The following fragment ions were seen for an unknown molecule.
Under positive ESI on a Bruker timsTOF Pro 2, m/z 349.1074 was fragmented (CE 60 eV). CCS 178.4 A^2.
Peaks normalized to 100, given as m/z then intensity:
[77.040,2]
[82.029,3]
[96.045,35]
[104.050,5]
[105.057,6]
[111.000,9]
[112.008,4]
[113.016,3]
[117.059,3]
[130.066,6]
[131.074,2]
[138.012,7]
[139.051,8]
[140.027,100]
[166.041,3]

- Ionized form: [M+H]+
- Precursor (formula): C16H18ClN4O3+
- Formula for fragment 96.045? C5H6NO+
- Chemical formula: C16H17ClN4O3
- DBE: 10
- What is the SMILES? c1c(Cl)cccc1N1CCC(NC(=O)NCc2cc(C)on2)C1=O
